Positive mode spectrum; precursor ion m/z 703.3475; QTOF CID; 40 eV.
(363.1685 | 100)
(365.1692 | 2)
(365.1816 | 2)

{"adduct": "[2M+Na]+", "neutral_mass": "340.1787", "formula": "C20H24N2O3", "rdbe": "10"}
